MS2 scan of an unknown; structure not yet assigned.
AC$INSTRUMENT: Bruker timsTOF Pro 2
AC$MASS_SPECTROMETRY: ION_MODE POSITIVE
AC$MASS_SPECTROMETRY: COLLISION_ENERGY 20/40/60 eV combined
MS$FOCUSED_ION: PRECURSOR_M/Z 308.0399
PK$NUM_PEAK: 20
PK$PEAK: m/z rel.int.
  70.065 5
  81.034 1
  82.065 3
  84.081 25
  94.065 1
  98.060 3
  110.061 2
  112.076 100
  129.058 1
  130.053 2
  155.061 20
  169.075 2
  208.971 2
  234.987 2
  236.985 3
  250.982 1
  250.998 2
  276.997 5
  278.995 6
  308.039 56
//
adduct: [M+H]+
neutral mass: 307.0320
precursor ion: C13H15BrN3O+
fragments: 155.061 C10H7N2+, 112.076 C6H10NO+, 84.081 C5H10N+
diagnostic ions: 84.081 = tetrahydropyridinium (piperidine type)
formula: C13H14BrN3O
rdbe: 8
groups: lactam, aniline nitrogen, nitrile, benzene ring, aryl bromide
smiles: CN1CC(Nc2ccc(Br)cc2C#N)CCC1=O
name: 5-bromo-2-[(1-methyl-6-oxopiperidin-3-yl)amino]benzonitrile
